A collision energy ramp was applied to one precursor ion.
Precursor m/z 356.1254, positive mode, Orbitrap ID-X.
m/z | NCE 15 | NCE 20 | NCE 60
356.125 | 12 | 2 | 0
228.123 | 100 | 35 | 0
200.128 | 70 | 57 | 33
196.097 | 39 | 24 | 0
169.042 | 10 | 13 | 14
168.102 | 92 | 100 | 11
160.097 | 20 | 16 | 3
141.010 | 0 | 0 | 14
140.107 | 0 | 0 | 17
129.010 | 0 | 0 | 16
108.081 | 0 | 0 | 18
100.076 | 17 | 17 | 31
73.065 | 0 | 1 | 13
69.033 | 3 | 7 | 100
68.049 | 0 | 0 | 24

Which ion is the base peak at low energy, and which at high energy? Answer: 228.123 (C11H18NO4+) and 69.033 (C4H5O+), respectively.
{"adduct": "[M+H]+", "fragments": "228.123 C11H18NO4+, 200.128 C10H18NO3+, 196.097 C10H14NO3+, 169.042 C9H10ClO+, 168.102 C9H14NO2+, 160.097 C7H14NO3+, 140.107 C8H14NO+, 129.010 C6H6ClO+", "formula": "C17H22ClNO5", "smiles": "COC(=O)C1CC(OC)CN1C(=O)C(C)(C)Oc1ccc(Cl)cc1"}
